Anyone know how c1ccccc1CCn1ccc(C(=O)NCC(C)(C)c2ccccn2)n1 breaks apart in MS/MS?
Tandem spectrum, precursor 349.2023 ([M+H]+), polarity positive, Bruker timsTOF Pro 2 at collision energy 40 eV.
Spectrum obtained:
92.050 3
93.058 5
103.055 3 C8H7+
105.071 42 C8H9+
118.066 5 C8H8N+
119.074 5 C8H9N+
121.090 2 C8H11N+
122.097 2 C8H12N+
131.050 8
134.097 100 C9H12N+
199.087 71 C12H11N2O+
349.203 4 C21H25N4O+
